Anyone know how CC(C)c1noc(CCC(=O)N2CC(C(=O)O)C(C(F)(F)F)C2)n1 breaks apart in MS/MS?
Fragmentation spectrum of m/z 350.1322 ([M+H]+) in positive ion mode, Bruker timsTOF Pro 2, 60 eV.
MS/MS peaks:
89.020(0.03) [C4H3F2+] 98.040(0.20) 109.027(0.10) [C4H4F3+] 116.032(0.04) 118.047(0.04) [C5H6F2N+] 128.032(0.03) 137.022(0.24) [C5H4F3O+] 138.054(1.00) [C5H7F3N+] 144.027(0.09) 164.069(0.03) [C7H9F3N+] 166.048(0.36) [C6H7F3NO+] 192.028(0.06) [C7H5F3NO2+] 210.038(0.06) [C7H7F3NO3+] 210.076(0.07) 238.069(0.06) [C9H11F3NO3+]
CCS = 177.2
